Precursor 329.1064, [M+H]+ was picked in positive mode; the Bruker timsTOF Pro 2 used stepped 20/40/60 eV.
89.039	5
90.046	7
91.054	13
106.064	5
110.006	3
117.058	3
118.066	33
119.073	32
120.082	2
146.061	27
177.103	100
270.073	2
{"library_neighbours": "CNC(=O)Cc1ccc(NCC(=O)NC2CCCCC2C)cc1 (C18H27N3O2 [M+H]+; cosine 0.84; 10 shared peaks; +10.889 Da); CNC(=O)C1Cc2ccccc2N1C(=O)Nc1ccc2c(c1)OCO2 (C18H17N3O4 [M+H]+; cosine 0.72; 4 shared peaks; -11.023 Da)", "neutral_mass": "328.0994", "formula": "C16H16N4O2S", "smiles": "CNC(=O)Cc1ccc(NCc2nc(-c3cccs3)no2)cc1"}
